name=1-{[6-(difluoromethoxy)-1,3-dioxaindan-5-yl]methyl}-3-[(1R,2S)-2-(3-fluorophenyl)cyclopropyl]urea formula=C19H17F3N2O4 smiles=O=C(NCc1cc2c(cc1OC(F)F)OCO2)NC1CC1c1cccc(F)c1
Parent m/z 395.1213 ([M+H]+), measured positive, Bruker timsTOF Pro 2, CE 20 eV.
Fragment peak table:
Product m/z = 152.087; 151.039; 201.036; 178.050; 135.061; 109.045; 395.122; 207.093
RelativeIntensity = 100; 33; 26; 8; 6; 4; 3; 2
assignment = C9H11FN+; C8H7O3+; C9H7F2O3+; C9H8NO3+; C9H8F+; -; C19H18F3N2O4+; C11H12FN2O+
Ion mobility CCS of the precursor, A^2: 187.4
